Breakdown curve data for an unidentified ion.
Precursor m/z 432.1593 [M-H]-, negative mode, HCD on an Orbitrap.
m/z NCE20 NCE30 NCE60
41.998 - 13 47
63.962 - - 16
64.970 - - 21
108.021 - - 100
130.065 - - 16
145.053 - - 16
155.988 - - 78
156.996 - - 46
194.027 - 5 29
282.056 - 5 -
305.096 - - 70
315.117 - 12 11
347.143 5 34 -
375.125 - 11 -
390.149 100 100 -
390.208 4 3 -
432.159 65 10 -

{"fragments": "390.149 C19H24N3O4S-; 347.143 C18H23N2O3S-; 315.117 C17H19N2O2S-; 305.096 C15H17N2O3S-; 64.970 HO2S-; 63.962 O2S-; 41.998 CNO-", "formula": "C21H27N3O5S", "smiles": "COc1ccc(-c2c(C)noc2NC(C)=O)cc1S(=O)(=O)NCCC1=CCCCC1", "name": "N-[4-(3-{[2-(CYCLOHEX-1-EN-1-YL)ETHYL]SULFAMOYL}-4-METHOXYPHENYL)-3-METHYL-1,2-OXAZOL-5-YL]ACETAMIDE"}
